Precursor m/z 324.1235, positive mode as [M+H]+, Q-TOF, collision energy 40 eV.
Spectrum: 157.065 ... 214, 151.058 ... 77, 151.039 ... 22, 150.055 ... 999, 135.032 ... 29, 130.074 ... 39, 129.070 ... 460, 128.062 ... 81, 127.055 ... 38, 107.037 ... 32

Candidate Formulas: C12H23ClN3O3P (-1.0 ppm), C19H17NO4 (+1.4 ppm), C9H16ClF2N9 (-7.1 ppm), C17H16F3NO2 (+9.0 ppm); 52 CHNOPSFCl formulas within 10 ppm
Formula: C19H17NO4
Fragments: 157.065 C11H9O+; 150.055 C8H8NO2+; 129.070 C10H9+; 128.062 C10H8+; 127.055 C10H7+; 107.037 C6H5NO+
Smiles: COc1cc(NC(=O)C2C3Cc4ccccc4C32)ccc1C(=O)O
Name: 4-{1H,1aH,6H,6aH-cyclopropa[a]indene-1-amido}-2-methoxybenzoic acid
